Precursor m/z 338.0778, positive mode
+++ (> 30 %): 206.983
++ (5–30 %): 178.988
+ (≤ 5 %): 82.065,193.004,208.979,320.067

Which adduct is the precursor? [M+H]+
What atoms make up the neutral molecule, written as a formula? C14H15ClF3NO3
What's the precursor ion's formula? C14H16ClF3NO3+
Functional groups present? amide, alcohol, methoxy, benzene ring, pyrrolidine, trifluoromethyl, aryl chloride
Elucidated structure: FC(F)(F)c1ccc(C(=O)N2CC(OC)CC2CO)c(Cl)c1
Any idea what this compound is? [(2S,4R)-1-[2-chloro-4-(trifluoromethyl)benzoyl]-4-methoxypyrrolidin-2-yl]methanol
Instrument: Bruker timsTOF Pro 2
Energy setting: 40 eV
CCS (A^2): 168.2
